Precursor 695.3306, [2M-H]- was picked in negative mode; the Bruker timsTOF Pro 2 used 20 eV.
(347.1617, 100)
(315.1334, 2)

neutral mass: 348.1685
formula: C18H24N2O5
precursor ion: C36H47N4O10-
fragments: 347.1617 C18H23N2O5-
smiles: COC(=O)Nc1ccc(NC(=O)CC2(C(=O)O)CCCCCC2)cc1
